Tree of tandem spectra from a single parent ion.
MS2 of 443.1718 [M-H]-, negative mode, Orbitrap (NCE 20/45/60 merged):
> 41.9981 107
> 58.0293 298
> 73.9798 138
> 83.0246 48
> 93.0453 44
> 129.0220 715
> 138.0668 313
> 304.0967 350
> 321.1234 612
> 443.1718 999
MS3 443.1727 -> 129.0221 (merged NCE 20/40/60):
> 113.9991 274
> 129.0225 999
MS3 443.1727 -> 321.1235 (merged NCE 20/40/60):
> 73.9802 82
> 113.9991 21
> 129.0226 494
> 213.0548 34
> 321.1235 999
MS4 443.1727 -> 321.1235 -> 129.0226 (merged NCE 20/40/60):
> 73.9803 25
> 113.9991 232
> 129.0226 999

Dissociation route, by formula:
C20H24ClN8O2- -(C15H18N6O2)-> C5H6ClN2-
C20H24ClN8O2- -(C6H6N2O)-> C14H18ClN6O- -(C9H12N4O)-> C5H6ClN2-
FORMULA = C20H25ClN8O2
SMILES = CCc1n[nH]c(C(=O)N2CC(NC(=O)CCc3cn[nH]c3)C(c3cnn(C)c3)C2)c1Cl
